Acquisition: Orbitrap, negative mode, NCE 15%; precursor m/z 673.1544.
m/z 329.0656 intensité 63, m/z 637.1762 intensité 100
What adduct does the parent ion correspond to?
[M+Cl]-
What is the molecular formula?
C29H34O16
What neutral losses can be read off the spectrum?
ClH (hydrogen chloride) to 637.1762
Likely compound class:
Flavonoids
State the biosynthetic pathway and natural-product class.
Shikimates and Phenylpropanoids > Flavonoids
Annotation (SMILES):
COc1cc(O)c2c(=O)c(OC3OC(COC4OC(C)C(O)C(O)C4O)C(O)C(O)C3O)c(-c3ccc(OC)c(O)c3)oc2c1
Identify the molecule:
Ombuoside
